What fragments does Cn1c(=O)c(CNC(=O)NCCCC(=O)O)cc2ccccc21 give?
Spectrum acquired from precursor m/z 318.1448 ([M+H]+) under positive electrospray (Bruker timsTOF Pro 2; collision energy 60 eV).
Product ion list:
(172.076 0.24) <C11H10NO+>
(144.081 1.00) <C10H10N+>
(143.073 0.09) <C10H9N+>
(129.057 0.03)
(128.050 0.05) <C9H6N+>
(117.070 0.04)
(115.055 0.08)
(103.054 0.09)
Ion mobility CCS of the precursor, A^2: 173.2
